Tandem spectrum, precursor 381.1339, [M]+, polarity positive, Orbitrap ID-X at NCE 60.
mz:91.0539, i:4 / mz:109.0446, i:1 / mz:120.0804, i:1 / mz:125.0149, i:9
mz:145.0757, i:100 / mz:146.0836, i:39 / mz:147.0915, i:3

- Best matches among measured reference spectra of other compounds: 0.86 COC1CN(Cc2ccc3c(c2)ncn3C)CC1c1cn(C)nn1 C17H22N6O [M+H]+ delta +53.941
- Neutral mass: 381.1356
- Predicted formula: C20H20ClN5O
- Annotation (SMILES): CN(C)c1ccc(C=NNC(=O)c2ccn(Cc3ccc(Cl)cc3)n2)cc1
- Compound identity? 1-(4-chlorobenzyl)-N'-[4-(dimethylamino)benzylidene]-1H-pyrazole-3-carbohydrazide
